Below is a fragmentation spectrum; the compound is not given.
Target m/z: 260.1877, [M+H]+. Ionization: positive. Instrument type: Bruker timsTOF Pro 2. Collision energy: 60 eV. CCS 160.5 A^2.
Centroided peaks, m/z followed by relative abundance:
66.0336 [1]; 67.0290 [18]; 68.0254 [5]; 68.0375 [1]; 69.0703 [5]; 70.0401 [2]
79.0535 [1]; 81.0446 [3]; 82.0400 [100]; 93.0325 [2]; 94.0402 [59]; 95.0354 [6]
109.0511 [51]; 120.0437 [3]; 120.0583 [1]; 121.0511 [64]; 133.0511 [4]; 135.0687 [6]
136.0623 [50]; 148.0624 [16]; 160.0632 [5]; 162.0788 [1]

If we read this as [M+H]+, the neutral should be 260.1877 - 1.0073 = 259.1804 Da.
4 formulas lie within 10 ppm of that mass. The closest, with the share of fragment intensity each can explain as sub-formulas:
C11H22FN5O -1.6 ppm, 37%
C14H21N5 +2.8 ppm, 98%
C13H25NO4 +8.0 ppm, 49%
The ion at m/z 160.0632 discriminates the candidates: C14H21N5 gives C7H6N5+, while C13H25NO4 offers no subformula.
Note: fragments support C14H21N5 best. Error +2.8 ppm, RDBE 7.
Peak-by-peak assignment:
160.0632 C7H6N5+, loss of C7H16
148.0624 C6H6N5+, loss of C8H16
136.0623 C5H6N5+, loss of C9H16
133.0511 C6H5N4+, loss of C8H17N
121.0511 C5H5N4+, loss of C9H17N
120.0437 C5H4N4+, loss of C9H18N
69.0703 C5H9+, loss of C9H13N5
Identified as CC(C)CC1(C)CCCN1c1nccn2cnnc12 (molecular formula C14H21N5).
